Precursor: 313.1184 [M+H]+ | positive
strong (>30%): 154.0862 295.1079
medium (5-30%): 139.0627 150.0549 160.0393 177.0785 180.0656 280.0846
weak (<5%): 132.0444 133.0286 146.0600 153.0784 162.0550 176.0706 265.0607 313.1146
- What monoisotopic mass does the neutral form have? 312.1110
- Formulas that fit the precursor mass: C17H16N2O4 (+0.4 ppm), C10H16N8O2S (-1.8 ppm), C11H17N6O3P (+3.7 ppm); 25 CHNOPSFCl formulas within 5 ppm
- Which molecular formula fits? C17H16N2O4
- Main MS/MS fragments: 295.1079 C17H15N2O3+; 280.0846 C16H12N2O3+; 180.0656 C9H10NO3+; 177.0785 C10H11NO2+; 160.0393 C9H6NO2+; 154.0862 C8H12NO2+; 150.0549 C8H8NO2+; 139.0627 C7H9NO2+
- Identify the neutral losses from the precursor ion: H2O (water) to 295.1079
- Structure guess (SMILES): COc1ccc(OC)c(NC(=O)Cc2noc3ccccc23)c1
- Instrument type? Orbitrap ID-X
- Which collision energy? 30% (normalized)
